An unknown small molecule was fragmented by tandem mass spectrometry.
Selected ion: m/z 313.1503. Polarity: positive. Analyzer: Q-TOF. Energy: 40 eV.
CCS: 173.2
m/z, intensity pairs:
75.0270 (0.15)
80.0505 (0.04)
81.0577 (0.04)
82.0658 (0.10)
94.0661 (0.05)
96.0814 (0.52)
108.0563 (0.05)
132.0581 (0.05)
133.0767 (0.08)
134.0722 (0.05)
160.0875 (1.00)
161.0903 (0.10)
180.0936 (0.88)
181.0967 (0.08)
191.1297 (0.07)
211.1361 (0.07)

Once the [M+H]+ adduct is accounted for, M = 313.1503 - 1.0073 = 312.1430 Da.
34 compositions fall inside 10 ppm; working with C14H21FN4OS (+3.2 ppm; RDBE 6).
Interpreting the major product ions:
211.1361 C10H16FN4+, loss of C4H6OS
191.1297 C10H15N4+, loss of C4H7FOS
180.0936 C9H11FN3+, loss of C5H11NOS
96.0814 C6H10N+, loss of C8H12FN3OS
82.0658 C5H8N+, loss of C9H14FN3OS
75.0270 C3H7S+, loss of C11H15FN4O
Fragmentation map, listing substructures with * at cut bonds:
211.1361 *N(C)CC1CC(F)CN1c1ccncn1
191.1297 *C1CC(CN(*)C)N(c2ccncn2)C1
180.0936 *CC1CC(F)CN1c1ccncn1
75.0270 *CCSC
Result: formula C14H21FN4OS, SMILES c1cc(N2CC(F)CC2CN(C)C(=O)CCSC)ncn1
